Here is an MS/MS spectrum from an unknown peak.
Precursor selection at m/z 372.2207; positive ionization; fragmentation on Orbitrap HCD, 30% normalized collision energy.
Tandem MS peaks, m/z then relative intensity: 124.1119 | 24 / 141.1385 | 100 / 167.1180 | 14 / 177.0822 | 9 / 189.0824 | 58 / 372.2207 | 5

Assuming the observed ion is [M+H]+, M is 372.2207 - 1.0073 = 371.2134 Da.
5 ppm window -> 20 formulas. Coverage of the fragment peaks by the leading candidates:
C12H33N7O2S2 -0.8 ppm, 82%
C14H34ClN5O2S +3.4 ppm, 82%
C20H26FN5O +3.5 ppm, 100%
The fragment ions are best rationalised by C20H26FN5O (delta +3.5 ppm, RDBE 10).
Breaking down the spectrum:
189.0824 C11H10FN2+, loss of C9H17N3O
177.0822 C10H10FN2+, loss of C10H17N3O
167.1180 C9H15N2O+, loss of C11H12FN3
141.1385 C8H17N2+, loss of C12H10FN3O
124.1119 C8H14N+, loss of C12H13FN4O
Here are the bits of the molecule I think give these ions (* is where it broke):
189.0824 *Cc1cn(-c2ccc(F)cc2)nc1C
177.0822 *c1cn(-c2ccc(F)cc2)nc1C
167.1180 *C(=O)NC1CCN2CCCCC12
141.1385 *NC1CCN2CCCCC12
This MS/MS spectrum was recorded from Cc1nn(-c2ccc(F)cc2)cc1CNC(=O)NC1CCN2CCCCC12, which has the formula C20H26FN5O.
